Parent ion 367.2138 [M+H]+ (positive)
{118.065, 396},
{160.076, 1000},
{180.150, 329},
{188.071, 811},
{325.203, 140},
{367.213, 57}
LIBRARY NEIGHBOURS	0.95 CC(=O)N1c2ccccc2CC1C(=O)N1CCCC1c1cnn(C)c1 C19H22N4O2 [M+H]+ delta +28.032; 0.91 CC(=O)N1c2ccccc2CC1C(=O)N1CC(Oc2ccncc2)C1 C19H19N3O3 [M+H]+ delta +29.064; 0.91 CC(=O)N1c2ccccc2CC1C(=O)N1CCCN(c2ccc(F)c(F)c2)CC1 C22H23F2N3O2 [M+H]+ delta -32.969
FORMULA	C21H26N4O2
FRAGMENTS	325.203 C19H25N4O+; 188.071 C11H10NO2+; 180.150 C10H18N3+; 160.076 C10H10NO+; 118.065 C8H8N+
SMILES	CCn1cc(C2CCN(C(=O)C3Cc4ccccc4N3C(C)=O)CC2)cn1
INSTRUMENT	Bruker timsTOF Pro 2
COLLISION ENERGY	20 eV
CCS	184.2
